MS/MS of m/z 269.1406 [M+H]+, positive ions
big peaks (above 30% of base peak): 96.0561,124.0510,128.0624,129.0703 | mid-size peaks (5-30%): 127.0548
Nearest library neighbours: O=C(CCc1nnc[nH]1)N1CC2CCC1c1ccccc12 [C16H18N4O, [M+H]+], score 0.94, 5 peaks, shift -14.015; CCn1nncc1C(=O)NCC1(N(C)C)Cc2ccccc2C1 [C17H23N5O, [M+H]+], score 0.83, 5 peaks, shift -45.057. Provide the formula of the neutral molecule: C15H16N4O. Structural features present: amide, benzene ring, pyrrolidine. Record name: 1-{11-azatricyclo[6.2.1.0,2,7]undeca-2,4,6-trien-11-yl}-3-(4H-1,2,4-triazol-3-yl)propan-1-one. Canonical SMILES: O=C(CCc1nnc[nH]1)N1C2CCC1c1ccccc12. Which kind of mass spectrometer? Bruker timsTOF Pro 2. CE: 40 eV.
